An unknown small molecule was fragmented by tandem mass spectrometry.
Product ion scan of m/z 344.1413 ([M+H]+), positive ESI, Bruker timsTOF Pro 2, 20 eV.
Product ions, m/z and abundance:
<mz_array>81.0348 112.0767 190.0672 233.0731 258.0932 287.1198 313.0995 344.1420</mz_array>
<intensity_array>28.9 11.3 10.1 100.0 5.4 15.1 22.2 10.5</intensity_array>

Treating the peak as [M+H]+ leaves a neutral of 344.1413 - 1.0073 = 343.1340 Da.
59 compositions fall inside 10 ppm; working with C18H18FN3O3 (+2.3 ppm; RDBE 11).
With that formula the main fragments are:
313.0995 C17H14FN2O3+, loss of methylamine (CH5N)
233.0731 C12H10FN2O2+, loss of C6H9NO
190.0672 C11H9FNO+, loss of C7H10N2O2
112.0767 C6H10NO+, loss of C12H9FN2O2
Rough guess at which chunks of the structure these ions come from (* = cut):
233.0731 *C(=O)NCCc1coc(-c2ccc(F)cc2)n1
190.0672 *CCc1coc(-c2ccc(F)cc2)n1
112.0767 *N(C)Cc1ccco1
Pretty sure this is 1-{2-[2-(4-fluorophenyl)-1,3-oxazol-4-yl]ethyl}-3-[(furan-2-yl)methyl]-3-methylurea, C18H18FN3O3, SMILES CN(Cc1ccco1)C(=O)NCCc1coc(-c2ccc(F)cc2)n1.
